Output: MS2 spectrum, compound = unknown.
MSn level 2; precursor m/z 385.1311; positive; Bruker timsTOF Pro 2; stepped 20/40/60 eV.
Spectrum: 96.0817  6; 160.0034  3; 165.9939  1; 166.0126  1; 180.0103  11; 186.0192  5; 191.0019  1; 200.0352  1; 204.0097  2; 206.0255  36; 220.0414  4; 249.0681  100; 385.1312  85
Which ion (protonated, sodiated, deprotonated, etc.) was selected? [M+H]+
Molecular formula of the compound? C17H19F3N4OS
Give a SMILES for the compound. c1(C(F)(F)F)csc(C2CCCN(CC(=O)NCc3cccnc3)C2)n1
Q: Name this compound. N-[(pyridin-3-yl)methyl]-2-{3-[4-(trifluoromethyl)-1,3-thiazol-2-yl]piperidin-1-yl}acetamide
